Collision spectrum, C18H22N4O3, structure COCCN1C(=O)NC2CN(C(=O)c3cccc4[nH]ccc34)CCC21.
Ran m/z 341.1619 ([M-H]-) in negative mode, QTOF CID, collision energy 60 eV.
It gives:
+ ≤ 5 %: 240.1137 [C14H14N3O-] / 224.0820 [C13H10N3O-] / 223.0875 [C14H11N2O-] / 185.0706 [C11H9N2O-] / 173.0728 [C10H9N2O-] / 144.0461 [C9H6NO-] | ++ 5–30 %: 225.1036 [C14H13N2O-] / 171.0557 [C10H7N2O-] / 169.0411 [C10H5N2O-] / 166.0986 [C8H12N3O-] / 164.0811 / 159.0552 [C9H7N2O-] / 141.0441 [C9H5N2-] / 114.0348 [C8H4N-] | +++ > 30 %: 116.0501 [C8H6N-] / 115.0421
CCS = 185.5
